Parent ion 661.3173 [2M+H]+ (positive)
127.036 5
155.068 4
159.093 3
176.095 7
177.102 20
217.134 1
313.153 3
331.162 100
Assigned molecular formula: C19H20F2N2O
Elemental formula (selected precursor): C38H41F4N4O2+
What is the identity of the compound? 7-{[1-(2,5-difluorophenyl)propyl]amino}-2,3,4,5-tetrahydro-1H-1-benzazepin-2-one
Putative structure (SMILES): c12cc(NC(CC)c3cc(F)ccc3F)ccc1NC(=O)CCC2
Which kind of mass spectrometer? Bruker timsTOF Pro 2
Collision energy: stepped 20/40/60 eV
CCS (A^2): 288.0
